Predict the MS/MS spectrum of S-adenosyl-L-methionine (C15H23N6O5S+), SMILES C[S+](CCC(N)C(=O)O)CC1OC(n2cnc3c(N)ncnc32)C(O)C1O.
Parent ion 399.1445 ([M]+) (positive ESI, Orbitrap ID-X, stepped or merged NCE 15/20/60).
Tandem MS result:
+++ [> 30 %]	97.0282 [C5H5O2+], 136.0617 [C5H6N5+], 250.0934 [C10H12N5O3+]
++ [5–30 %]	56.0493 [C3H6N+], 61.0104 [C2H5S+], 69.0332 [C4H5O+], 74.0234 [C2H4NO2+], 102.0549 [C4H8NO2+], 264.0899 [C10H18NO5S+], 298.0970 [C11H16N5O3S+]
+ [≤ 5 %]	74.0598 [C3H8NO+], 75.0260 [C3H7S+], 145.0319 [C6H9O2S+], 163.0424 [C6H11O3S+], 399.1447 [C15H23N6O5S+]
